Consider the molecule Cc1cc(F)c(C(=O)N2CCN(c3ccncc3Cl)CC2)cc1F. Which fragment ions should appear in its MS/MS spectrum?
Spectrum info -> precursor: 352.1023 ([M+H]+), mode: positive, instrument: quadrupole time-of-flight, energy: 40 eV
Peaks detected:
mass/charge & Intensity & annotation \\
224.0886 & 1000 & C12H12F2NO+ \\
155.0310 & 877 & C8H5F2O+ \\
352.1028 & 105 & C17H17ClF2N3O+ \\
204.0826 & 64 & C12H11FNO+ \\
160.0560 & 39 & C10H7FN+ \\
127.0189 & 38 &  \\
127.0361 & 34 & C7H5F2+ \\
70.0658 & 29 & C4H8N+ \\
